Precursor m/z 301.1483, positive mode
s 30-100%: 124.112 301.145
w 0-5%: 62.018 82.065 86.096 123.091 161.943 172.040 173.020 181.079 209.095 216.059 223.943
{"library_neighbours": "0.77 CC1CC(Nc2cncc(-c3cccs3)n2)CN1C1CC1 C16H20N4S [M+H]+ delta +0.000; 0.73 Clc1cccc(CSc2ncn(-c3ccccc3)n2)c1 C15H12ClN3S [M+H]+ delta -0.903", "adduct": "[M+H]+", "candidate_formulas": "C16H20N4S (+0.5 ppm), C12H23ClF2N2O2 (-2.0 ppm), C14H22FN2O2P (+2.4 ppm), C13H27ClFO2P (-3.7 ppm), C13H18F2N4O2 (+4.1 ppm); 15 CHNOPSFCl formulas within 5 ppm", "formula": "C16H20N4S", "precursor_ion": "C16H21N4S+", "fragments": "124.112 C8H14N+", "rdbe": "9", "smiles": "CC1CC(Nc2nc(-c3ccccc3)ns2)CN1C1CC1", "instrument": "Orbitrap ID-X", "collision_energy": "NCE 20"}
